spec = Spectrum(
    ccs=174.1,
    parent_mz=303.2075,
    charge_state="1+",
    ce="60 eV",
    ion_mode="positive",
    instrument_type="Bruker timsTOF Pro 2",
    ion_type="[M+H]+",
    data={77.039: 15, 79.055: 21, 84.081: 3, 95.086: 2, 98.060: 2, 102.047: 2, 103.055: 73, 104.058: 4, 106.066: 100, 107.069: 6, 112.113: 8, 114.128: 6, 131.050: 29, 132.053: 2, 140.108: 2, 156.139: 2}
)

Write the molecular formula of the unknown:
C18H26N2O2
Compound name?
N-[3-(azocan-1-yl)-3-oxo-1-phenylpropyl]acetamide
In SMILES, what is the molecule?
c1(C(CC(=O)N2CCCCCCC2)NC(C)=O)ccccc1
